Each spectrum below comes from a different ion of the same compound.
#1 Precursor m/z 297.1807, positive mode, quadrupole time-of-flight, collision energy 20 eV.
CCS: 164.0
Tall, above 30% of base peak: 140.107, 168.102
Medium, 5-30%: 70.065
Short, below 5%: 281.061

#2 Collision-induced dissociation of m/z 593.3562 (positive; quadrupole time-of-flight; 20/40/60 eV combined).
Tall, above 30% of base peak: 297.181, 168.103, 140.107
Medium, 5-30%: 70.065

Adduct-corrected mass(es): 296.1734 from 297.1807 as [M+H]+, 296.1745 from 593.3562 as [2M+H]+.
Q: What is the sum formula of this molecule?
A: C15H24N2O4
Q: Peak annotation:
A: from the [M+H]+ precursor, 168.102 C9H14NO2+, 140.107 C8H14NO+, 70.065 C4H8N+
Q: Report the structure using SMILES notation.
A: CCCC(=O)N1CCCC1C(=O)N1CCCC(C(=O)O)C1
